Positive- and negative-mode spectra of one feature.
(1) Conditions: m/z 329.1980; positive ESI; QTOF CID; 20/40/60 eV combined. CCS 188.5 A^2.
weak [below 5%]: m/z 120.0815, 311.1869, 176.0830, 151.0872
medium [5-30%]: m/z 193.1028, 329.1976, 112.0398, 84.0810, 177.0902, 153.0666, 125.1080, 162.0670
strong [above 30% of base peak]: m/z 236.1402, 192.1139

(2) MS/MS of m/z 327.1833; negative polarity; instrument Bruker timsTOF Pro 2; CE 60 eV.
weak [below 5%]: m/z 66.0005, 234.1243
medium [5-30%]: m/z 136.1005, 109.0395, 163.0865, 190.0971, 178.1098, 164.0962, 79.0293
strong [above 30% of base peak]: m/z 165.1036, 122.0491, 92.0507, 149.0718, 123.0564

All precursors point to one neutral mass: 328.1907 from 329.1980 as [M+H]+, 328.1906 from 327.1833 as [M-H]-.
Question: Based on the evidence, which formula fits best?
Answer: C18H24N4O2
Question: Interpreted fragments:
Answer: from the [M+H]+ precursor, 236.1402 C12H18N3O2+; 192.1139 C10H14N3O+; 162.0670 C8H8N3O+; 125.1080 C7H13N2+; 120.0815 C8H10N+
Question: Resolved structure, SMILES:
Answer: Cc1nc(C(C)(C)C)[nH]c(=O)c1C(=O)NCCNc1ccccc1
